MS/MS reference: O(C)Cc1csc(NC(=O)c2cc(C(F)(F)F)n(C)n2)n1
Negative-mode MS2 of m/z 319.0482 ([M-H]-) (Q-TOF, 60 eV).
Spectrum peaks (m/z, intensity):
strong (>30%): 79.0301 [C4H3N2-] 217.0340
medium (5-30%): 64.0065 65.0140 68.9958 [CF3-] 111.0027 [C4H3N2S-] 129.0274 [C5H3F2N2-] 149.0337 [C5H4F3N2-]
CCS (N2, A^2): 172.3
